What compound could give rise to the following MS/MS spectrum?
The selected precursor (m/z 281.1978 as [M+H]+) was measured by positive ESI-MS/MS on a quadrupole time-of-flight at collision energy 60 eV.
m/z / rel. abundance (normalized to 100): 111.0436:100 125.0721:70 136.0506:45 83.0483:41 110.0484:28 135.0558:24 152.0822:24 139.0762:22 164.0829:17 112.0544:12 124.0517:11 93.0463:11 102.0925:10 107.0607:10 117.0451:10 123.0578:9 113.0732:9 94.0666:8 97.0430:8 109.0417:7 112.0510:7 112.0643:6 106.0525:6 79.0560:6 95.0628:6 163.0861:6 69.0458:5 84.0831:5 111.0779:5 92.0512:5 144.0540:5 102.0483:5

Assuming [M+H]+, what neutral mass results? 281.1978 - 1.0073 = 280.1905 Da.
Searched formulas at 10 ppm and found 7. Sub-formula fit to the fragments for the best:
C11H25FN4O3 -1.9 ppm, 14%
C14H24N4O2 +2.1 ppm, 91%
C12H29N2O3P -3.8 ppm, 13%
C9H25ClN8 +5.2 ppm, 36%
The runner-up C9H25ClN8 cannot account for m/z 125.0721, which C14H24N4O2 explains as C6H9N2O+.
Fragment-based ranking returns C14H24N4O2; error = +2.1 ppm, RDBE = 5.
Top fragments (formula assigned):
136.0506 C6H6N3O+, loss of C8H19NO
135.0558 C7H7N2O+, loss of C7H18N2O
125.0721 C6H9N2O+, loss of C8H16N2O
110.0484 C5H6N2O+, loss of C9H19N2O
83.0483 C5H7O+, loss of C9H18N4O
Cleaved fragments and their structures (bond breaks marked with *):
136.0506 *N(*)c1nccn(CC)c1=O
125.0721 *c1nccn(CC)c1=O
110.0484 *Cn1ccnc(*)c1=O
Result: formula C14H24N4O2, SMILES CCn1ccnc(N2CC(C)N(CCO)C(C)C2)c1=O
